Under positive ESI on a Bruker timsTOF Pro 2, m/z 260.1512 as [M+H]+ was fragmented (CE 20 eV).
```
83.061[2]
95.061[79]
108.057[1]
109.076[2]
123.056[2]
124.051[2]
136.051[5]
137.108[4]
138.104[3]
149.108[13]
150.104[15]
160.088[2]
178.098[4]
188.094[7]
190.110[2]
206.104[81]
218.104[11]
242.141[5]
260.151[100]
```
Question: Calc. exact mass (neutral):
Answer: 259.1433
Question: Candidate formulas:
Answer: C13H17N5O (+2.4 ppm), C11H22N3O2P (-4.0 ppm), C13H25NS2 (+4.2 ppm), C7H19F2N5O3 (-6.5 ppm), C12H21NO5 (+7.5 ppm); 8 CHNOPSFCl formulas within 10 ppm
Question: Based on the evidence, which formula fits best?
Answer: C13H17N5O
Question: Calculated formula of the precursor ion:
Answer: C13H18N5O+
Question: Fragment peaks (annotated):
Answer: 206.104 C9H12N5O+; 150.104 C8H12N3+; 95.061 C5H7N2+
Question: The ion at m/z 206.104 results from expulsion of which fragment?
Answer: C4H6
Question: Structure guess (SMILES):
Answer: Cc1cnn(CC(=O)Nc2cnn(CC3CC3)c2)c1
